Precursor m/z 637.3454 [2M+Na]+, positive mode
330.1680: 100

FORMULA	C17H25NO4
INSTRUMENT	Bruker timsTOF Pro 2
COLLISION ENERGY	20 eV
CCS	262.0
